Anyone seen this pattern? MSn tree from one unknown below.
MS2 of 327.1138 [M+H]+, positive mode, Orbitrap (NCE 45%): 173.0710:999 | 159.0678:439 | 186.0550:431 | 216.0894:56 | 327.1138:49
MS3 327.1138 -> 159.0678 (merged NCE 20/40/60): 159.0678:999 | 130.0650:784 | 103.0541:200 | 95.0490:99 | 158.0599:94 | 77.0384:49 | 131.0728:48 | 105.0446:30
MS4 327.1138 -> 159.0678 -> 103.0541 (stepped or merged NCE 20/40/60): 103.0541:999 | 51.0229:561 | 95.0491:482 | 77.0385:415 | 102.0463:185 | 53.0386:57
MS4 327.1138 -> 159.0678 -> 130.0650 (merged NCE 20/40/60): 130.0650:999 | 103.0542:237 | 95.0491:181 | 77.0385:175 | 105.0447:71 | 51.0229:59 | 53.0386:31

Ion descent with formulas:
C18H16FN2O3+ -(C8H7FNO2)-> C10H9NO+ -(CHO)-> C9H8N+
Formula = C18H15FN2O3
Smiles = O=C(COc1ccc(F)cc1)NCc1ccnc(-c2ccco2)c1
